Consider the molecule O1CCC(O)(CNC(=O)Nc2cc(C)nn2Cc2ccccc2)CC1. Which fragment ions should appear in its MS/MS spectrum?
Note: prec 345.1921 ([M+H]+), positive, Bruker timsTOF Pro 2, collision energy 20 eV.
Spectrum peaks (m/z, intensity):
91.055:13 97.066:3 114.092:6 141.078:4 188.119:34 204.139:2 207.124:3 214.098:89 231.124:8 237.135:17 327.183:17 345.193:100
Ion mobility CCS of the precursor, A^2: 187.8
